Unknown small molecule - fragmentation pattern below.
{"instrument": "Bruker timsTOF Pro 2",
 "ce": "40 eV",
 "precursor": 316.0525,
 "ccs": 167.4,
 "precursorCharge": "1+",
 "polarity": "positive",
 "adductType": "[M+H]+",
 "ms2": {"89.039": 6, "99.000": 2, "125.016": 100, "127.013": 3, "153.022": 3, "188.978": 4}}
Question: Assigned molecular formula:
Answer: C12H14ClN3O3S
Question: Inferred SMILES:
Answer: Cc1nc(CN(C)S(=O)(=O)c2ccc(Cl)cc2C)no1
